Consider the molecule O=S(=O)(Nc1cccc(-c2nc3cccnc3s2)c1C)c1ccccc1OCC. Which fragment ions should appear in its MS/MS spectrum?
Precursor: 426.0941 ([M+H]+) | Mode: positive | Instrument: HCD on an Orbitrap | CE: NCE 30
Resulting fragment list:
141.000 (44, C6H5O2S+), 142.086 (3), 240.059 (17, C13H10N3S+), 241.067 (100), 256.054 (3), 304.021 (12, C13H10N3O2S2+), 426.094 (10, C21H20N3O3S2+)
